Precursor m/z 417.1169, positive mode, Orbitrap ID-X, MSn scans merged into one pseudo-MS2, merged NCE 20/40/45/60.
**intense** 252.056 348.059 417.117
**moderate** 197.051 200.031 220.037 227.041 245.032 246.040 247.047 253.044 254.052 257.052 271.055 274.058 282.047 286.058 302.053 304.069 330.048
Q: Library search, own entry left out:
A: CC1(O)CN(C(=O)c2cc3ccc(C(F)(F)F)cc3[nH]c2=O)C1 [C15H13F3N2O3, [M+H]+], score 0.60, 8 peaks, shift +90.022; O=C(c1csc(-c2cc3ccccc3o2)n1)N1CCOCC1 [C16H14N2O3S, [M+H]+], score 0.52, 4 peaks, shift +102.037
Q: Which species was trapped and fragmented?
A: [M+H]+
Q: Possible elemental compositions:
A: C20H15F3N4O3 (0.0 ppm), C26H16N4S (+0.1 ppm), C25H18ClFN2O (+1.1 ppm), C9H24Cl2F2N8O2S (+2.0 ppm); 117 CHNOPSFCl formulas within 5 ppm
Q: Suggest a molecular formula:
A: C20H15F3N4O3
Q: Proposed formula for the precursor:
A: C20H16F3N4O3+
Q: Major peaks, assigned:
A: 348.059 C16H9F3N3O3+, 330.048 C16H7F3N3O2+, 304.069 C15H9F3N3O+, 302.053 C15H7F3N3O+, 274.058 C14H7F3N3+, 257.052 C14H7F2N2O+, 247.047 C13H6F3N2+, 246.040 C13H5F3N2+
Q: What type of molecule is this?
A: Diazanaphthalenes / Naphthyridines
Q: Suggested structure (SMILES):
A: NC1C2CN(c3nc4c(cc3F)c(=O)c(C(=O)O)cn4-c3ccc(F)cc3F)CC12
Q: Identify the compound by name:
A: Trovafloxacin
